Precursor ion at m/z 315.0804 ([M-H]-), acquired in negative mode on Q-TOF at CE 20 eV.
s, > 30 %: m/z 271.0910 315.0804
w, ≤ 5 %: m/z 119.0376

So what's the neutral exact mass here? 316.0882
Formula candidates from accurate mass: C19H12F4 (+0.5 ppm), C16H16N2O3S (-1.5 ppm), C17H17O4P (+3.9 ppm); 65 CHNOPSFCl formulas within 10 ppm
Which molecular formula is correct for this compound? C16H16N2O3S
What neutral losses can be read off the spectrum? CO2 (carbon dioxide) to 271.0910
Compound: 4-{[1-(1,3-thiazol-2-yl)cyclopentyl]carbamoyl}benzoic acid
Elucidated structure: O=C(O)c1ccc(C(=O)NC2(c3nccs3)CCCC2)cc1
